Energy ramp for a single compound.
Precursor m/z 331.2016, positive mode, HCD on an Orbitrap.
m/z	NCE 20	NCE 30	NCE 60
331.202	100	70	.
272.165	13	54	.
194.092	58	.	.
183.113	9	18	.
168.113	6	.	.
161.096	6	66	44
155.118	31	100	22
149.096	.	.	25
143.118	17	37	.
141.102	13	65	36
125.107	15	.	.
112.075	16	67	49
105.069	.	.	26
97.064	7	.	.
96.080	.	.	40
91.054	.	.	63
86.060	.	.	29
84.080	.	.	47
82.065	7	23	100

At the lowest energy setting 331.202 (C19H27N2O3+) is the base peak; at the highest, 82.065 (C5H8N+) is.
adduct	[M+H]+
formula	C19H26N2O3
smiles	CNC(=O)C1CCN(C(=O)COc2ccc3c(c2)CCCC3)CC1
